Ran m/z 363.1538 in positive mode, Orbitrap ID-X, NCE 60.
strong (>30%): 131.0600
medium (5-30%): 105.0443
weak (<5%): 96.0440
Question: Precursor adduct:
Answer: [M+H]+
Question: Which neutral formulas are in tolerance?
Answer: C17H17F3N6 (-0.4 ppm), C14H26F3O5P (-1.3 ppm), C16H21F3N2O4 (+3.3 ppm); 44 CHNOPSFCl formulas within 5 ppm
Question: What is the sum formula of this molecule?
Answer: C17H17F3N6
Question: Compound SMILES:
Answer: FC(F)(F)c1cc(N2CCN(Cc3cn4ccccc4n3)CC2)ncn1
Question: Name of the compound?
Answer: 4-[4-({imidazo[1,2-a]pyridin-2-yl}methyl)piperazin-1-yl]-6-(trifluoromethyl)pyrimidine
